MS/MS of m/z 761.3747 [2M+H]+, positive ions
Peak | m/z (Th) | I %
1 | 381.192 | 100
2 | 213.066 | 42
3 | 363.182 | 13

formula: C21H24N4O3
fragments: 381.192 C21H25N4O3+, 363.182 C21H23N4O2+, 213.066 C12H9N2O2+
name: 4-{1-[4-(3-cyclopropyl-1,2,4-oxadiazol-5-yl)benzoyl]piperidin-2-yl}pyrrolidin-2-one
smiles: O=C1CC(C2CCCCN2C(=O)c2ccc(-c3nc(C4CC4)no3)cc2)CN1
instrument: Bruker timsTOF Pro 2
collision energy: 40 eV
ccs: 286.5
